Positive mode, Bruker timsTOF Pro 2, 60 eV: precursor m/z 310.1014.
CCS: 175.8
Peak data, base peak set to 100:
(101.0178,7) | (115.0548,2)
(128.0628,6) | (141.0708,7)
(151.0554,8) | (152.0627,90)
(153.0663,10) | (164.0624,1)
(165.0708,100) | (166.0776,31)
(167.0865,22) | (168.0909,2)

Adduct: [M+H]+
Neutral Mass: 309.0936
Precursor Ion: C17H16N3OS+
Fragments: 167.0865 C13H11+; 165.0708 C13H9+; 101.0178 C3H5N2S+
Formula: C17H15N3OS
Rdbe: 12
Groups: amide, benzene ring
Smiles: Cc1nnsc1C(=O)NC(c1ccccc1)c1ccccc1
Name: N-(diphenylmethyl)-4-methyl-1,2,3-thiadiazole-5-carboxamide
